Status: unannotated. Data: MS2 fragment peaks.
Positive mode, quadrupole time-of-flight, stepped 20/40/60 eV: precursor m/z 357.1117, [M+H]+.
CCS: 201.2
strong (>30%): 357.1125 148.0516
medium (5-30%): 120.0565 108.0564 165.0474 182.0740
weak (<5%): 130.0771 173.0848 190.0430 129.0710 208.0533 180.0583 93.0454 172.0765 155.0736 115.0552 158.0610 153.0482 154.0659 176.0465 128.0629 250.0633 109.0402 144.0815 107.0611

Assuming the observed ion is [M+H]+, M is 357.1117 - 1.0073 = 356.1044 Da.
Neutral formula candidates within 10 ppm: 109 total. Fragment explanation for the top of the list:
C13H14F2N6O4 -0.1 ppm, 100%
C18H17ClN4O2 +1.2 ppm, 100%
C13H18Cl2N8 +3.6 ppm, 100%
Tie-break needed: C18H17ClN4O2 = C13H18Cl2N8 on fragment coverage. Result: C18H17ClN4O2 (+1.2 ppm, RDBE 12).
Fragment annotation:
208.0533 C11H11ClNO+, loss of C7H7N3O
190.0430 C11H9ClN+, loss of C7H9N3O2
182.0740 C10H13ClN+, loss of C8H5N3O2
165.0474 C10H10Cl+, loss of C8H8N4O2
130.0771 C10H10+, loss of C8H8ClN4O2
129.0710 C10H9+, loss of C8H9ClN4O2
120.0565 C6H6N3+, loss of C12H12ClNO2
108.0564 C5H6N3+, loss of C13H12ClNO2
Which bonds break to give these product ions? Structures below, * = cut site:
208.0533 *C(=O)N1CCc2cc(Cl)cc(C)c2C1
182.0740 *N1CCc2cc(Cl)cc(C)c2C1
165.0474 *CCc1cc(Cl)cc(C)c1C*
Identified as Cc1cc(Cl)cc2c1CN(C(=O)c1cc(-c3cnn(C)c3)no1)CC2 (molecular formula C18H17ClN4O2).
